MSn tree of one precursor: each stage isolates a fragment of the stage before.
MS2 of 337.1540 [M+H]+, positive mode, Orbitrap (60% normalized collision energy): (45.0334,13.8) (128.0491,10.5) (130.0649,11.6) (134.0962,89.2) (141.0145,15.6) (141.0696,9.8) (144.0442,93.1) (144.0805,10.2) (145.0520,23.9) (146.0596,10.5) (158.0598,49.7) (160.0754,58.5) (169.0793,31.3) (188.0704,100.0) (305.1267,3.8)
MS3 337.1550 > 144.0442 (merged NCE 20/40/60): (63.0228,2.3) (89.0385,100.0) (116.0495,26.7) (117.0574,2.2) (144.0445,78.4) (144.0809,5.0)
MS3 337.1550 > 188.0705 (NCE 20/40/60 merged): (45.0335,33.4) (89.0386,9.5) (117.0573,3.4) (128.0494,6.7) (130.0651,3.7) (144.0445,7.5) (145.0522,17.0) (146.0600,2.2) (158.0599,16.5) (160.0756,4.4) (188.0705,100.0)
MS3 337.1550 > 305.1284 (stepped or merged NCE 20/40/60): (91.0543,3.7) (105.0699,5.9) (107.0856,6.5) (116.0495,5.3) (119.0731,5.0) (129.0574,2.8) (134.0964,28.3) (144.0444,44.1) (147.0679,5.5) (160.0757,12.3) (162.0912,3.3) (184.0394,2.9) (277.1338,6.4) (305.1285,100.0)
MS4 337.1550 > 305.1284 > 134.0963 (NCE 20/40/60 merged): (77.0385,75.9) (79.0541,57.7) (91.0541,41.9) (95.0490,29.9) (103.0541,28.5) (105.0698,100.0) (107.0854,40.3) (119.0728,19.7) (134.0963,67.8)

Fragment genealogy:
C20H21N2O3+ -(C11H15NO2)-> C9H6NO+
C20H21N2O3+ -(C9H11NO)-> C11H10NO2+
C20H21N2O3+ -(CH4O)-> C19H17N2O2+ -(C10H5NO2)-> C9H12N+
What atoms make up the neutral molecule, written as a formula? C20H20N2O3
Compound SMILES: COC(=O)c1cn(CC(=O)Nc2cccc(C)c2C)c2ccccc12
